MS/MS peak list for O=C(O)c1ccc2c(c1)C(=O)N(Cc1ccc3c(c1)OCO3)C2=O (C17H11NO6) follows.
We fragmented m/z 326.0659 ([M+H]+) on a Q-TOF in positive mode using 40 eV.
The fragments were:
mz	INTENSITY (%)	Ion
77.039	4	C6H5+
79.055	3	C6H7+
105.033	5	C7H5O+
135.044	74	C8H7O2+
149.023	4	C8H5O3+
174.017	5	C9H4NO3+
177.019	21	C9H5O4+
204.030	100	C10H6NO4+
CCS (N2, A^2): 168.9
